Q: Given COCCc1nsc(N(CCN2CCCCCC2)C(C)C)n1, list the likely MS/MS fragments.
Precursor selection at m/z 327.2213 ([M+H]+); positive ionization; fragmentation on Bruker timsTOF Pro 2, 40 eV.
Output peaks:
tall [over 30%]:
186.0702 228.1172 126.1282 154.0438
medium [5 to 30%]:
196.0910
short [up to 5%]:
101.0172 72.0817
CCS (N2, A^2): 175.3
